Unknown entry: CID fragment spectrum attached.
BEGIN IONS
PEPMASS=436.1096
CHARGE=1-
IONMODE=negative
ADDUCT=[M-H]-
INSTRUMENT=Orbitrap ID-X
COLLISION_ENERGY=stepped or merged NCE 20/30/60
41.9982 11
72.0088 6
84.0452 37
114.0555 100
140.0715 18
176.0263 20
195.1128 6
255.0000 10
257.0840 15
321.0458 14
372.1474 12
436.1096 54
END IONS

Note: [M-H]- assumed; M = 436.1096 + 1.0073 = 437.1169 Da.
Taking C20H24ClN3O4S from the 120 candidates at 5 ppm (-1.7 ppm error, RDBE 10).
Observed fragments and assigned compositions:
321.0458 C15H14ClN2O2S-, loss of C5H9NO2
257.0840 C15H14ClN2-, loss of C5H9NO4S
140.0715 C7H10NO2-, loss of C13H13ClN2O2S
114.0555 C5H8NO2-, loss of C15H15ClN2O2S
84.0452 C4H6NO-, loss of C16H17ClN2O3S
Fragment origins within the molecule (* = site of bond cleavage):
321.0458 *C1CCN(C2=NS(=O)(=O)C(c3cccc(Cl)c3)=C2C)CC1
114.0555 *NC(=O)C1CCCO1
Structure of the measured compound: N-{1-[5-(3-CHLOROPHENYL)-4-METHYL-1,1-DIOXIDO-3-ISOTHIAZOLYL]-4-PIPERIDINYL}TETRAHYDRO-2-FURANCARBOXAMIDE, C20H24ClN3O4S, CC1=C(c2cccc(Cl)c2)S(=O)(=O)N=C1N1CCC(NC(=O)C2CCCO2)CC1.
